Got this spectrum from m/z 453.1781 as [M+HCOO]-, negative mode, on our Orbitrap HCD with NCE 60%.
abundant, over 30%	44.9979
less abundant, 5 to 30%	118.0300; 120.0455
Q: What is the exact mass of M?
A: 408.1798
Q: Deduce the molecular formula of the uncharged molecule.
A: C22H24N4O4
Q: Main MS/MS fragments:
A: 120.0455 C7H6NO-; 118.0300 C7H4NO-
Q: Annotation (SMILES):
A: c1cc(CNC(=O)CNC(=O)c2cn(C)nc2OC)ccc1OCc1ccccc1
